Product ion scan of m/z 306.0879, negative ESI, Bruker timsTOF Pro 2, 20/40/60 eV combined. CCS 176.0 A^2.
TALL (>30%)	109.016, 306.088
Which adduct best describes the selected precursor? [M-H]-. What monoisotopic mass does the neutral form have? 307.0948. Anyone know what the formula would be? C12H14ClN7O. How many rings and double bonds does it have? 9. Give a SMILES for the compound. O=C(Nc1nnc[nH]1)c1nc(N2CCCCC2)ncc1Cl. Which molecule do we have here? 5-chloro-2-(piperidin-1-yl)-N-(4H-1,2,4-triazol-3-yl)pyrimidine-4-carboxamide.
